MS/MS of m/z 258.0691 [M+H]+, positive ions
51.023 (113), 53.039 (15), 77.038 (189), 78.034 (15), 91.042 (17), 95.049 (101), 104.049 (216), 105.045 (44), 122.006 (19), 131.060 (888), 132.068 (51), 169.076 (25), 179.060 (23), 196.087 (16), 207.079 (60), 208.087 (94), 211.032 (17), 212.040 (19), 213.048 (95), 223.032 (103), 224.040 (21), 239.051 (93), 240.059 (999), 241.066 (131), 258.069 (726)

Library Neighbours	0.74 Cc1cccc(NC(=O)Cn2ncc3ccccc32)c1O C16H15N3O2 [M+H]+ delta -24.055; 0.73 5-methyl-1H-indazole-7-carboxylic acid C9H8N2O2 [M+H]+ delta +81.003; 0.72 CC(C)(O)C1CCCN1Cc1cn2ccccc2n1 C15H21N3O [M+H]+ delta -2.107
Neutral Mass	257.0623
Formula	C13H11N3OS
Fragments	241.066 C13H11N3S+; 240.059 C13H10N3S+; 239.051 C13H9N3S+; 223.032 C13H7N2S+; 132.068 C8H8N2+; 131.060 C8H7N2+; 77.038 C6H5+
Neutral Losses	H2O (water) to 240.059
Diagnostic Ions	77.038 = phenyl
Smiles	ON=C(Cc1nc2ccccc2[nH]1)c1cccs1
Instrument	Orbitrap ID-X, MSn scans merged into one pseudo-MS2
Collision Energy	NCE 15/20/30/40/60 merged
